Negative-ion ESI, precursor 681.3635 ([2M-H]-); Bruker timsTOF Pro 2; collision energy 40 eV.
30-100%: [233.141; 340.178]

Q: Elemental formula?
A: C18H23N5O2
Q: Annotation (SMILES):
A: Cc1c[nH]cc1C(=O)N1CCC(c2cc(O)nc(N3CCCC3)n2)C1
